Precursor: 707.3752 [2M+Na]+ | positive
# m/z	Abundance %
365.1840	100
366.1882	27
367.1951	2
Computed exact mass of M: 342.1943. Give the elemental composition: C20H26N2O3. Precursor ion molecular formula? C40H52N4NaO6+. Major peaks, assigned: 365.1840 C20H26N2NaO3+. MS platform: Bruker timsTOF Pro 2. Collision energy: stepped 20/40/60 eV. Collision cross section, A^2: 269.1.
